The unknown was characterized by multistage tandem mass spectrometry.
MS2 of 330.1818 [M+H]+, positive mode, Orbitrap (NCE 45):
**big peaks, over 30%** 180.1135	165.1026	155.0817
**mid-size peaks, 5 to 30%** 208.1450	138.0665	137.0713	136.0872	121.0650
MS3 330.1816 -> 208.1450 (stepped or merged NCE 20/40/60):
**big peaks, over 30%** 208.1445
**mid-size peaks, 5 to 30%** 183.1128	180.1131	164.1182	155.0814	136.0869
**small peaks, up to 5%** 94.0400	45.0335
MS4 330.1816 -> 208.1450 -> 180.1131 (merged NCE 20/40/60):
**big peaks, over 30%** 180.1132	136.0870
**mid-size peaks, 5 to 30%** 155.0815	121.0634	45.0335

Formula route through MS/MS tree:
C18H24N3O3+ -(C7H6O2)-> C11H18N3O+ -(C2H4)-> C9H14N3O+
1. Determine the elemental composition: C18H23N3O3
2. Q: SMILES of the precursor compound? c1(C(C)C)cc(C(=O)N2CCOc3cc(O)ccc3C2)n(CC)n1
